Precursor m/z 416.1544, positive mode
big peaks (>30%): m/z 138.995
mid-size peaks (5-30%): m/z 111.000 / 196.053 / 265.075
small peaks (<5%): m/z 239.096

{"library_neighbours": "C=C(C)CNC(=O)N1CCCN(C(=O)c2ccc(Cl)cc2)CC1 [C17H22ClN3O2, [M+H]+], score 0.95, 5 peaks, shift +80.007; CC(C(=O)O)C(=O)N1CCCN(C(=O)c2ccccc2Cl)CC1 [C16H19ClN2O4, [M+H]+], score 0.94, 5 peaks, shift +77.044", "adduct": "[M+H]+", "formula": "C22H23ClFN3O2", "rdbe": "12", "groups": "amide; urea; benzene ring; aryl fluoride; aryl chloride", "smiles": "O=C(NC1CC1c1cccc(F)c1)N1CCCN(C(=O)c2ccc(Cl)cc2)CC1", "instrument": "Bruker timsTOF Pro 2", "collision_energy": "40 eV", "ccs": "198.3"}
